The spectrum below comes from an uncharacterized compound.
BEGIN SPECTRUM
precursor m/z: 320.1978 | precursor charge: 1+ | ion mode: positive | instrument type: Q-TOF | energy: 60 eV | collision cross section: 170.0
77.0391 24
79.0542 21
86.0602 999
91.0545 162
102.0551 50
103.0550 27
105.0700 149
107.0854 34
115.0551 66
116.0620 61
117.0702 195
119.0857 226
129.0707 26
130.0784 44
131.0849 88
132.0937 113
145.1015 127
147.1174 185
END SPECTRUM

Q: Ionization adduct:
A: [M+H]+
Q: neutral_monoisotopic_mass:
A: 319.1896
Q: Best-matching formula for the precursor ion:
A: C17H26N3O3+
Q: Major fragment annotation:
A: 147.1174 C11H15+, 119.0857 C9H11+, 117.0702 C9H9+, 91.0545 C7H7+, 86.0602 C4H8NO+
Q: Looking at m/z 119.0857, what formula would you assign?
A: C9H11+
Q: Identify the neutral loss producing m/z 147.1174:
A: C6H11N3O3
Q: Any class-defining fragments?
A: 91.0545 = benzyl/tropylium
Q: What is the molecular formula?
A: C17H25N3O3
Q: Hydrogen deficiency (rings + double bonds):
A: 7
Q: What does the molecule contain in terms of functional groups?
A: amide, urea, benzene ring, morpholine
Q: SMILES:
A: C1C(C(N)=O)OCCN1C(=O)NCCc1c(C)cc(C)cc1C
